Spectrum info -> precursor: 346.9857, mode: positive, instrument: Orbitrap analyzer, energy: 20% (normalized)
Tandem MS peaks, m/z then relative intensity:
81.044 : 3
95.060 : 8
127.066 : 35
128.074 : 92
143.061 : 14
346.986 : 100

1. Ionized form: [M+H]+
2. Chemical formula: C12H12BrFN2O2S
3. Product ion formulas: 128.074 C6H9FN2+; 127.066 C6H8FN2+; 95.060 C5H7N2+
4. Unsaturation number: 7
5. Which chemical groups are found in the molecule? sulfone, benzene ring, pyrazole, aryl bromide
6. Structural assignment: O=S(=O)(Cc1cnn(CCF)c1)c1ccccc1Br
